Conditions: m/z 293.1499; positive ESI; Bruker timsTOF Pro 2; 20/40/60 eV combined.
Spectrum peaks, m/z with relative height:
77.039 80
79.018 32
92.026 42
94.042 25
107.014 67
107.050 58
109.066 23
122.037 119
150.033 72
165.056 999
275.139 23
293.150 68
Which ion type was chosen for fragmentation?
[M+H]+
Which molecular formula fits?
C15H20N2O4
Structure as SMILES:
COc1ccc(OC)c(C(=O)NC2CCCCNC2=O)c1
